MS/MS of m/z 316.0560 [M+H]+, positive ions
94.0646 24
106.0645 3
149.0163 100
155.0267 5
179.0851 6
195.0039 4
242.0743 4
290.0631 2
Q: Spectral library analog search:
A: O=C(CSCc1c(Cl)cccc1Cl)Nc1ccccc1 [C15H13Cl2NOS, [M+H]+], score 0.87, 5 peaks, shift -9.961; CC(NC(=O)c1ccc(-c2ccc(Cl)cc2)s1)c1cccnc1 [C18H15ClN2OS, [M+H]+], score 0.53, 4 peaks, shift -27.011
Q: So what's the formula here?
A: C15H13N3OS2
Q: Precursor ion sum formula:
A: C15H14N3OS2+
Q: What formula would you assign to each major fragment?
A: 195.0039 C8H7N2S2+, 149.0163 C7H5N2S+, 106.0645 C7H8N+, 94.0646 C6H8N+
Q: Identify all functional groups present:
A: amide; thioether; benzene ring
Q: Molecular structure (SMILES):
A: O=C(CSCc1ccc2nsnc2c1)Nc1ccccc1
Q: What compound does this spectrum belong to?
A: 2-[(2,1,3-benzothiadiazol-5-ylmethyl)sulfanyl]-N-phenylacetamide
Q: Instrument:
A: Orbitrap ID-X
Q: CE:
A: NCE 30
